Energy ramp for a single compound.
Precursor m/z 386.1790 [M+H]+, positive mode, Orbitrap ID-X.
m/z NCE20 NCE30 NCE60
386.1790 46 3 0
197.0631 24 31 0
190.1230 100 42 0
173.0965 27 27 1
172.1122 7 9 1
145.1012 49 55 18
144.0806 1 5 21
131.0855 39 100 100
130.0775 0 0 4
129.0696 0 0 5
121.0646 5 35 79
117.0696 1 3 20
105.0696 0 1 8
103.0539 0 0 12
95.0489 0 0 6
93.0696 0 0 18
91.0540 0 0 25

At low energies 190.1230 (C12H16NO+) dominates the spectrum; 131.0855 (C10H11+) does so at high energies.
Fragments: 197.0631 C10H13O2S+, 190.1230 C12H16NO+, 173.0965 C12H13O+, 145.1012 C11H13+, 144.0806 C10H10N+, 131.0855 C10H11+, 117.0696 C9H9+, 103.0539 C8H7+
Formula: C22H27NO3S
Smiles: N(C(=O)C1(c2cccc(C)c2)CCC1)C(C)c1ccc(S(=O)(=O)CC)cc1
